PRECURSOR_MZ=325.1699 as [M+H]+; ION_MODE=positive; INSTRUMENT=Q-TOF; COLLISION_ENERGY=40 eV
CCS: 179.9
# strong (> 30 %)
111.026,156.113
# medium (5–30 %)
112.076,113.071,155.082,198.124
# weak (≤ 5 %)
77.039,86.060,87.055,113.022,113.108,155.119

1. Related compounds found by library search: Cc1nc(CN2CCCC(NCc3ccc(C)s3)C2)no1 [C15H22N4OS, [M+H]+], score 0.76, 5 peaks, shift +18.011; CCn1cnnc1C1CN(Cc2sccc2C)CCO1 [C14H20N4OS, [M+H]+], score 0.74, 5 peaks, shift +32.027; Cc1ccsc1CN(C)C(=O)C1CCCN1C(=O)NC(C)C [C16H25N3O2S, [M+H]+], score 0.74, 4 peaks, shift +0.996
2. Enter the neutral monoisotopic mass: 324.1620
3. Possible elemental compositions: C15H24N4O2S (+1.9 ppm), C18H26FO2P (-8.7 ppm), C12H20N8O3 (-9.9 ppm); 32 CHNOPSFCl formulas within 10 ppm
4. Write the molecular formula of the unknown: C15H24N4O2S
5. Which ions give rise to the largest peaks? 198.124 C9H16N3O2+; 156.113 C7H14N3O+; 155.082 C7H11N2O2+; 113.071 C5H9N2O+; 111.026 C6H7S+
6. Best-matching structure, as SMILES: C1CN(CCNC(=O)NCc2sccc2C)CCN1C(C)=O
